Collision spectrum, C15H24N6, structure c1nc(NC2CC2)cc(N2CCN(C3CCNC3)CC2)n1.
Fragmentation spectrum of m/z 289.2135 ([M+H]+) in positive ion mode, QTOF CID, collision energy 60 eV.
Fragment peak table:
m_z = 177.114 | I = 999; m_z = 133.076 | I = 876; m_z = 163.099 | I = 789; m_z = 107.061 | I = 672; m_z = 93.045 | I = 630; m_z = 150.103 | I = 543; m_z = 70.065 | I = 381
Ion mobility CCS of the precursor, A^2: 175.7
